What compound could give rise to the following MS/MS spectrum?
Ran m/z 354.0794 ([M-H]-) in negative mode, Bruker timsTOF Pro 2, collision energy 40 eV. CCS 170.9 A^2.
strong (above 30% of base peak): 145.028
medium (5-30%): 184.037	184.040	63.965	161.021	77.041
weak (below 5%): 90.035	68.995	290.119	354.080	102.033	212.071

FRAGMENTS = 145.028 C7H4F3-
FORMULA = C17H16F3NO2S
GROUPS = sulfonamide; benzene ring; trifluoromethyl
SMILES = O=S(=O)(NC(c1ccccc1)C1CC1)c1ccccc1C(F)(F)F
